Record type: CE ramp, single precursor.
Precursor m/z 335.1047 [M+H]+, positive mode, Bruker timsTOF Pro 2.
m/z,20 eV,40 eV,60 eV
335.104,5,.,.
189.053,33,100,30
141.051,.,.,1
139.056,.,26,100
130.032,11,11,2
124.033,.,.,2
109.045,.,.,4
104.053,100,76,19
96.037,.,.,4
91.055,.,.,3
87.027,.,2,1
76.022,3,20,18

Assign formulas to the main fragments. 189.053 C9H8F3O+; 130.032 C5H8NOS+; 104.053 C4H10NS+; 76.022 C2H6NS+
Formula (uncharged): C14H17F3N2O2S
Structure, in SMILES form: C1CSCCN1C(=O)NC(c1ccc(OC)cc1)C(F)(F)F
